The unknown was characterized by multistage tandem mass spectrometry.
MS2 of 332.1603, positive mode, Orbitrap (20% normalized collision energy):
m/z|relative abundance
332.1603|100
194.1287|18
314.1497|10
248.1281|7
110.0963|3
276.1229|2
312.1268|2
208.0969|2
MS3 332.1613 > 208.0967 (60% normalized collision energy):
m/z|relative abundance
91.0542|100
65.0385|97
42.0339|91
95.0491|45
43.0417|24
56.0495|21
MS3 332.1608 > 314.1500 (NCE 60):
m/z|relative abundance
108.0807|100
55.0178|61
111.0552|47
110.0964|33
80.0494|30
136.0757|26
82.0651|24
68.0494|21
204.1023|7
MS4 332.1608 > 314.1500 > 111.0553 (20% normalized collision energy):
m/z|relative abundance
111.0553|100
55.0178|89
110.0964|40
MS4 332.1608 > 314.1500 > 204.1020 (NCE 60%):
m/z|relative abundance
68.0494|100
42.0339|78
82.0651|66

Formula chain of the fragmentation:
C17H22N3O4+ -(C6H8N2O)-> C11H14NO3+
C17H22N3O4+ -(H2O)-> C17H20N3O3+ -(C12H13NO2)-> C5H7N2O+
C17H22N3O4+ -(H2O)-> C17H20N3O3+ -(C5H6N2O)-> C12H14NO2+
Q: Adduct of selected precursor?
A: [M+H]+
Q: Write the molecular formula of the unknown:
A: C17H21N3O4
Q: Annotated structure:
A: c1ccc(OCCN2CCCC(c3nc(C)no3)C2)cc1C(=O)O
